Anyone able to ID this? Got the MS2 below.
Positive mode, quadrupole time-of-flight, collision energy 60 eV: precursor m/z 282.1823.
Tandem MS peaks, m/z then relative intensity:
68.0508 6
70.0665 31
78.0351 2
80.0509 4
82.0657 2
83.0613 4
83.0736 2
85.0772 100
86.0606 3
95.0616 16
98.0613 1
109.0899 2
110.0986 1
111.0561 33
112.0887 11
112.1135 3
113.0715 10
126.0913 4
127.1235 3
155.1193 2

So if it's [M+H]+, the molecule itself is 282.1823 - 1.0073 = 281.1750 Da.
11 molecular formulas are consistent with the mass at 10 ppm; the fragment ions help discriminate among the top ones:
C14H23N3O3 +3.8 ppm, 99%
C12H20FN7 -5.0 ppm, 83%
C9H21F2N7O -9.0 ppm, 86%
The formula C14H23N3O3 best accounts for the observed fragments, at +3.8 ppm and RDBE 5.
Explained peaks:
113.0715 C5H9N2O+, loss of C9H15NO2
111.0561 C5H7N2O+, loss of C9H17NO2
95.0616 C5H7N2+, loss of C9H17NO3
85.0772 C4H9N2+, loss of C10H15NO3
83.0613 C4H7N2+, loss of C10H17NO3
70.0665 C4H8N+, loss of C10H16N2O3
68.0508 C4H6N+, loss of C10H18N2O3
Assigned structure C(C)(C)(C)c1nn(C2CCCN(C(C)C)C2=O)c(=O)o1; molecular formula C14H23N3O3.
